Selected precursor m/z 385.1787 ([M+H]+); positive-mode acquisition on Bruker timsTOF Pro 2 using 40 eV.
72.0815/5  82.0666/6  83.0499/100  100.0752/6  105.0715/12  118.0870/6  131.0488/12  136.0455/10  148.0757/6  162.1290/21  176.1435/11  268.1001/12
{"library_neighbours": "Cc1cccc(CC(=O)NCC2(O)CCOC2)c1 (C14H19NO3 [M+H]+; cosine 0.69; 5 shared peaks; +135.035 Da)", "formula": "C18H28N2O5S", "rdbe": "6", "smiles": "CCN(CC)S(=O)(=O)c1ccc(CCC(=O)NCC2(O)CCOC2)cc1"}
